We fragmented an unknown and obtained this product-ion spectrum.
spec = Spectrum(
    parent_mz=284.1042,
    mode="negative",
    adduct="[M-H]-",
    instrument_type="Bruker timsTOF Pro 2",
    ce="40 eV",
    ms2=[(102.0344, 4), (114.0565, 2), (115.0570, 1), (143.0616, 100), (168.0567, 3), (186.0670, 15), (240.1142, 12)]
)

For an [M-H]- ion, the uncharged species has mass 284.1042 + 1.0073 = 285.1115 Da.
The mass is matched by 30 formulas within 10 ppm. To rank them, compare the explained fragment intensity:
C15H15N3O3 +0.5 ppm, 100%
C9H16N7O2P +4.1 ppm, 100%
C13H20NO4P -5.3 ppm, 100%
C8H12FN9O2 +5.9 ppm, 100%
Coverage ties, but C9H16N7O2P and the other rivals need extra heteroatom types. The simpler C15H15N3O3 is right (+0.5 ppm; RDBE 10).
Assign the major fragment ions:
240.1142 C14H14N3O-, loss of carbon dioxide (CO2)
186.0670 C10H8N3O-, loss of C5H6O2
168.0567 C10H6N3-, loss of C5H8O3
143.0616 C9H7N2-, loss of C6H7NO3
Substructure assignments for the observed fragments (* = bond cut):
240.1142 *C1CCN(C(=O)c2cc(-c3ccccc3)[nH]n2)C1
186.0670 *N(*)C(=O)c1cc(-c2ccccc2)[nH]n1
143.0616 *c1cc(-c2ccccc2)[nH]n1
The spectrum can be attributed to 1-(5-phenyl-1H-pyrazole-3-carbonyl)pyrrolidine-3-carboxylic acid, C15H15N3O3, O=C(O)C1CCN(C(=O)c2cc(-c3ccccc3)[nH]n2)C1.
